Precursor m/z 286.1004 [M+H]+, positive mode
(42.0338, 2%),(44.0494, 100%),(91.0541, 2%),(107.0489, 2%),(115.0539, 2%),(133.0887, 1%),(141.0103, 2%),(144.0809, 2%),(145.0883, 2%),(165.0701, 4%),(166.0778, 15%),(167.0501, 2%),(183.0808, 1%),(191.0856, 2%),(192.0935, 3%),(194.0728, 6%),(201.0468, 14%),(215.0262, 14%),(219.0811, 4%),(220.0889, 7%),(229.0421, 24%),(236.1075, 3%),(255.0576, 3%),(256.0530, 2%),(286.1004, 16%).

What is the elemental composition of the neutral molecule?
C17H16ClNO
Identify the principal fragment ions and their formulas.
229.0421 C14H10ClO+, 166.0778 C13H10+, 44.0494 C2H6N+
Any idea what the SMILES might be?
CN1CC2c3ccccc3Oc3ccc(Cl)cc3C2C1
Can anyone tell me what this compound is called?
Asenapine
MS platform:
Orbitrap ID-X
Collision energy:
45% (normalized)
